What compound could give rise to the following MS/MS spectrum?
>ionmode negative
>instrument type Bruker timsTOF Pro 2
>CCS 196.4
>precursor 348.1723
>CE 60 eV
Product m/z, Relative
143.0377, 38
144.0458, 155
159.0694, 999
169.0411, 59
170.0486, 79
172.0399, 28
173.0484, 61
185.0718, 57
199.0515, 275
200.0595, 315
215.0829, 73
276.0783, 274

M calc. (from [M-H]-): 348.1723 + 1.0073 = 349.1796 Da
Got 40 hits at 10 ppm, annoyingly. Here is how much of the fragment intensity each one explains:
C15H29Cl2N5 -1.2 ppm, 98%
C21H23N3O2 +1.6 ppm, 100%
C16H24ClN7 +4.0 ppm, 100%
Spectrum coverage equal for C21H23N3O2 and C16H24ClN7. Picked C21H23N3O2, +1.6 ppm, RDBE 12.
MS2 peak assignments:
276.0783 C16H10N3O2-, loss of C5H12
215.0829 C12H11N2O2-, loss of C9H11N
200.0595 C11H8N2O2-, loss of C10H14N
199.0515 C11H7N2O2-, loss of C10H15N
173.0484 C10H7NO2-, loss of C11H15N2
170.0486 C10H6N2O-, loss of C11H16NO
169.0411 C10H5N2O-, loss of C11H17NO
159.0694 C10H9NO-, loss of C11H13N2O
144.0458 C9H6NO-, loss of C12H16N2O
Pretty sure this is O=C1Nc2ccc(C(=O)N3CC(C)(C)C3c3cccnc3)cc2C1(C)C - formula checks out as C21H23N3O2.
